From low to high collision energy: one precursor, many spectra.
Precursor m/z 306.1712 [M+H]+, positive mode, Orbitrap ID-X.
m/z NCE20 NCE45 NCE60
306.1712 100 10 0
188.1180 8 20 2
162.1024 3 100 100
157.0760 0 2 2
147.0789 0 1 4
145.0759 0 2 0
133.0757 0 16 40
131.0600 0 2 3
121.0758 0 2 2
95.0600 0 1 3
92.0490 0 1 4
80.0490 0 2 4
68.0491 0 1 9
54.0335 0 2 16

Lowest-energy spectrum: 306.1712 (C18H20N5+) on top. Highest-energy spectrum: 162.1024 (C9H12N3+) on top.
1. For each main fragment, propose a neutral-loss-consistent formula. 188.1180 C11H14N3+, 162.1024 C9H12N3+, 133.0757 C8H9N2+, 54.0335 C3H4N+
2. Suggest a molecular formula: C18H19N5
3. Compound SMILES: n1c(C)cc(N2CC(n3cnc4ccccc43)C2)nc1C1CC1
